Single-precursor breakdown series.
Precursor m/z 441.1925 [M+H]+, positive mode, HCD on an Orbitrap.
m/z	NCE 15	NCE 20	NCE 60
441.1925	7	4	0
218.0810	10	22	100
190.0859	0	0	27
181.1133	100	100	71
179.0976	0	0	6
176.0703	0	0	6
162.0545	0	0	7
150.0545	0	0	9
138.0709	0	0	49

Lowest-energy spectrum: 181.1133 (C10H14FN2+) on top. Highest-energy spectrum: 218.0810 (C12H12NO3+) on top.
1. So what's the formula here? C23H25FN4O4
2. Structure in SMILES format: O=C(NC1CC(=O)N(c2ccc3c(c2)OCCO3)C1)N1CCN(c2ccc(F)cc2)CC1
